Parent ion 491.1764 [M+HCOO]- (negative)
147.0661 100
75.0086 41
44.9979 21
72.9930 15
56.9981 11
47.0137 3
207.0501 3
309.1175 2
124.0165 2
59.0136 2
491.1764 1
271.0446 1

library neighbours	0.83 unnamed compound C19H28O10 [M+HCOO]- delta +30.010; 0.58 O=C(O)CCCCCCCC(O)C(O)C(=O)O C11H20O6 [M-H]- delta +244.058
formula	C20H30O11
rdbe	6
class	Benzene and substituted derivatives
smiles	CCC(C)(O)C(O)C(=O)OCc1ccc(OC2OC(CO)C(O)C(O)C2O)c(OC)c1
instrument	Orbitrap ID-X, MSn scans merged into one pseudo-MS2
collision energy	merged NCE 20/30/40/60
